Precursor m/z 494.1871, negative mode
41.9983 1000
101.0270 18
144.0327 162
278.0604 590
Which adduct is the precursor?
[M-H]-
Formula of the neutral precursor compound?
C25H29N5O4S
Marker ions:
41.9983 = cyanate
What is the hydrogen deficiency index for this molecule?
14
What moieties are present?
amide, aniline nitrogen, sulfonamide, benzene ring, pyrrolidine
Q: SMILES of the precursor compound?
O=C(NCCCN1CCCc2ccccc21)c1nnc(-c2ccc(S(=O)(=O)N3CCCC3)cc2)o1
MS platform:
Orbitrap ID-X, MSn scans merged into one pseudo-MS2
CE:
stepped or merged NCE 15/20/40/60
